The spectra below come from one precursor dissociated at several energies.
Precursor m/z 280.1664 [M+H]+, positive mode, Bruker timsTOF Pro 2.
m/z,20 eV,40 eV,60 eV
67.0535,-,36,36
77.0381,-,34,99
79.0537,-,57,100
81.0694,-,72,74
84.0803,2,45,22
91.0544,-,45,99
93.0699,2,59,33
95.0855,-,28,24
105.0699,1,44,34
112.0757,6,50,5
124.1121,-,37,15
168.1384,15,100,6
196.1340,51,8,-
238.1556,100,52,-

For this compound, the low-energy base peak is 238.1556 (C12H20N3O2+) and the high-energy base peak is 79.0537 (C6H7+).
{"formula": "C14H21N3O3", "smiles": "Cc1nc(C(=O)N2CCCC(C3CCOCC3)C2)no1"}
